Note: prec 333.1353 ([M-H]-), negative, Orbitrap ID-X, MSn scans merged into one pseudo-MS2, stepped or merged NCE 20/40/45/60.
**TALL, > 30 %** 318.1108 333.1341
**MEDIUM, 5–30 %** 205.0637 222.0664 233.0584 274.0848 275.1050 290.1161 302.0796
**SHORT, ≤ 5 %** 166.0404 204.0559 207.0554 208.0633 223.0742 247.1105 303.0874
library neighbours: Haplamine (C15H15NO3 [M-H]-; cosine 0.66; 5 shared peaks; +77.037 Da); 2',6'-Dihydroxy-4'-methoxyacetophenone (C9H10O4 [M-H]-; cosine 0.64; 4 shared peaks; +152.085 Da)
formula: C19H18N4O2
fragments: 318.1108 C18H14N4O2-, 303.0874 C17H11N4O2-, 302.0796 C17H10N4O2-, 233.0584 C14H7N3O-, 205.0637 C13H7N3-, 166.0404 C10H4N3-
smiles: c1cc(-c2nc3ccc(C4=NNC(=O)CC4C)cc3[nH]2)ccc1OC
name: pimobendan
